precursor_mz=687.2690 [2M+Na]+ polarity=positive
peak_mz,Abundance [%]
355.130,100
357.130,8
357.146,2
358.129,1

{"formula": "C14H24N2O5S", "instrument": "Bruker timsTOF Pro 2", "collision_energy": "20 eV", "ccs": "246.0"}
